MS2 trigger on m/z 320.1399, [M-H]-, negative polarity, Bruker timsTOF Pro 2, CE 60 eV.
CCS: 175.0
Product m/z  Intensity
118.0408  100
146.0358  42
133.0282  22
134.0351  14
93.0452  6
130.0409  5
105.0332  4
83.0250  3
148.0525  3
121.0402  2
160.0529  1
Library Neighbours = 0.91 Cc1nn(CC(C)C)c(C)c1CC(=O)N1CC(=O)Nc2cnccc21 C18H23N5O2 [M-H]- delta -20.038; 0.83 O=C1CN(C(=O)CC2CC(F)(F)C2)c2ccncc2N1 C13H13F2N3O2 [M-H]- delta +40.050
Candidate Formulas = C19H19N3O2 (-1.7 ppm), C12H16FN9O (+3.1 ppm), C13H24ClN3O4 (+5.1 ppm); 33 CHNOPSFCl formulas within 10 ppm
Formula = C19H19N3O2
Fragments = 146.0358 C7H4N3O-; 134.0351 C6H4N3O-; 133.0282 C8H5O2-; 130.0409 C7H4N3-; 118.0408 C6H4N3-; 105.0332 C7H5O-; 93.0452 C5H5N2-; 83.0250 C3H3N2O-
Smiles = O=C1CN(C(=O)CC2CC2Cc2ccccc2)c2ccncc2N1
